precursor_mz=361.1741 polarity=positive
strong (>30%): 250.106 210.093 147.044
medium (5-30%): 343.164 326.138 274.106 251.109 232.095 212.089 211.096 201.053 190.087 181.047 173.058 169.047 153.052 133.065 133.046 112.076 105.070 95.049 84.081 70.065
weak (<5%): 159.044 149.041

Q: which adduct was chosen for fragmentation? [M+H]+
Molecular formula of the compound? C17H23F3N2O3
Canonical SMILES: CN(CC(O)COc1ccccc1C(F)(F)F)C(=O)C1CCCC1N
MS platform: Bruker timsTOF Pro 2
Collision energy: 40 eV
Collision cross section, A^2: 177.1
